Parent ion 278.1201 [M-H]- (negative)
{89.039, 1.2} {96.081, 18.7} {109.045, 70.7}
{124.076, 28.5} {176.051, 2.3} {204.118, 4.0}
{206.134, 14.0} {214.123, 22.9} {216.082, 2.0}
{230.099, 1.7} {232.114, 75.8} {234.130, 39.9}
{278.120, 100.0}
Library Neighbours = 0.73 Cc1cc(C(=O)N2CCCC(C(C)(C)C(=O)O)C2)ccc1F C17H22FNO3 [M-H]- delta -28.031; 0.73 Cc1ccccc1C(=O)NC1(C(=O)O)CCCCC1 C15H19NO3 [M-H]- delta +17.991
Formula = C15H18FNO3
Groups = carboxylic acid, amide, benzene ring, piperidine, aryl fluoride
Smiles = OC(=O)C1C(C)CCCN1C(=O)c1cc(C)cc(F)c1
Instrument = Bruker timsTOF Pro 2
Collision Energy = 20 eV
Ccs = 165.3
